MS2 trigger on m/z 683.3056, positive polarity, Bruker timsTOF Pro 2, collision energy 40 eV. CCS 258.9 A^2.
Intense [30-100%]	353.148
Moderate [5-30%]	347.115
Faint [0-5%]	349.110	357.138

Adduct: [2M+Na]+
Formula: C18H22N2O4
Fragments: 353.148 C18H22N2NaO4+
